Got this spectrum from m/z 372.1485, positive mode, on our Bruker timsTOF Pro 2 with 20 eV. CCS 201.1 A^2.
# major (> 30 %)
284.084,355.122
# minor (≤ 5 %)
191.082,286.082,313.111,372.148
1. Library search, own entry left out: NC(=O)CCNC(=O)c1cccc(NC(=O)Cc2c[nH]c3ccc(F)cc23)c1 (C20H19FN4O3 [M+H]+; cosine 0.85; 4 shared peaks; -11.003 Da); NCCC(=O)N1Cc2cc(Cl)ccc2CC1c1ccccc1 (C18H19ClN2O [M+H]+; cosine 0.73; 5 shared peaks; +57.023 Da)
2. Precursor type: [M+H]+
3. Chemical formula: C20H22ClN3O2
4. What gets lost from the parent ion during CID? H3N (ammonia) to 355.122
5. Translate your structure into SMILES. NC(=O)CCNC(=O)c1cccc(NC2CC(c3ccccc3Cl)C2)c1
6. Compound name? 3-[(3-{[3-(2-chlorophenyl)cyclobutyl]amino}phenyl)formamido]propanamide
